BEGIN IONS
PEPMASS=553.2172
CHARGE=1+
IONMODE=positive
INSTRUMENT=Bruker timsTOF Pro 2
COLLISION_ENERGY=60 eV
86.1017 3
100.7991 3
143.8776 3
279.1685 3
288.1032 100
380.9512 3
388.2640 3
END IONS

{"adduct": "[2M+Na]+", "neutral_mass": "265.1136", "formula": "C14H19NO2S", "fragments": "288.1032 C14H19NNaO2S+"}
